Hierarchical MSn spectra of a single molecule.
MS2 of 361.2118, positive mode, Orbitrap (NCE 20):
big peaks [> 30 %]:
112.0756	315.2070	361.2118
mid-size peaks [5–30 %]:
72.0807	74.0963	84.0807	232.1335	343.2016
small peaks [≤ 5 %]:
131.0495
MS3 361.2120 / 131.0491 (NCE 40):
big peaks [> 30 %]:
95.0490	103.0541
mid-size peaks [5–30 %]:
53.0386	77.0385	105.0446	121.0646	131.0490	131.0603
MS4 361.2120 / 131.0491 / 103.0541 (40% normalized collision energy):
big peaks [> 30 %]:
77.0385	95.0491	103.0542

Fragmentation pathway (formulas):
C20H29N2O4+, minus C11H22N2O3 gives C9H7O+, minus CO gives C8H7+
Q: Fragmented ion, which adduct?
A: [M+H]+
Q: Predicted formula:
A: C20H28N2O4
Q: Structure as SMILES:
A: CC(C)N(C)C(=O)C1CCN(C(=O)CCc2ccc(C(=O)O)cc2)CC1
